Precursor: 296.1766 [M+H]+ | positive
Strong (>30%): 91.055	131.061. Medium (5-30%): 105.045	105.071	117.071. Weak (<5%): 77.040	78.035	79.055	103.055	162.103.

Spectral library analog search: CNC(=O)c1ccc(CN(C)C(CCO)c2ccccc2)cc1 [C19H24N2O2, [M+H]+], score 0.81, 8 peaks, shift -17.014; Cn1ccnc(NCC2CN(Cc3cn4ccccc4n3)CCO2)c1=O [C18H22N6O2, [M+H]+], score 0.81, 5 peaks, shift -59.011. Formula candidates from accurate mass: C16H26NO2P (-2.7 ppm), C18H21N3O (+2.9 ppm), C8H19F2N9O (+4.3 ppm), C10H25N5O3S (+5.1 ppm); 14 CHNOPSFCl formulas within 10 ppm. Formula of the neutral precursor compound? C18H21N3O. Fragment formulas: 162.103 C9H12N3+; 131.061 C8H7N2+; 117.071 C9H9+; 105.071 C8H9+; 91.055 C7H7+. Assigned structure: CN(Cc1cn2ccccc2n1)C(CCO)c1ccccc1. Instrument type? Bruker timsTOF Pro 2. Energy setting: 40 eV. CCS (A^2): 169.8.
